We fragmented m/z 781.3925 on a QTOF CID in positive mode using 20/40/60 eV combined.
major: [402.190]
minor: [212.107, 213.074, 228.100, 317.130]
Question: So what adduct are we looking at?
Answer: [2M+Na]+
Question: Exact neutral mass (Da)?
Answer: 379.2008
Question: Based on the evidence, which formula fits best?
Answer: C21H25N5O2
Question: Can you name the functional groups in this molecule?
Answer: lactam; secondary amine; benzene ring; pyrazole
Question: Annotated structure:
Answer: Cc1c(-c2cc(CNC(CN3CCCC3=O)c3ccccc3)on2)cnn1C
